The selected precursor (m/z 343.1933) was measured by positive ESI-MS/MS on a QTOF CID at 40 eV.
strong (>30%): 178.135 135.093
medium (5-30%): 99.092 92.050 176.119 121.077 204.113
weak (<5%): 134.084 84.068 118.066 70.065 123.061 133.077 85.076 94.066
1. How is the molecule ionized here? [M+H]+
2. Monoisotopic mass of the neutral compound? 342.1856
3. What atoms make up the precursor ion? C19H24FN4O+
4. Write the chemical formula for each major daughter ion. 204.113 C11H14N3O+; 176.119 C10H14N3+; 99.092 C5H11N2+; 84.068 C4H8N2+; 70.065 C4H8N+
5. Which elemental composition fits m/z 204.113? C11H14N3O+
6. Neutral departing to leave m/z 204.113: C8H10FN
7. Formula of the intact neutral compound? C19H23FN4O
8. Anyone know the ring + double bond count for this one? 10
9. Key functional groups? tertiary amine, urea, benzene ring, pyridine, piperazine, aryl fluoride
10. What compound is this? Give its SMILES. O=C(NCCc1cccc(F)c1)N1CCN(Cc2ccccn2)CC1
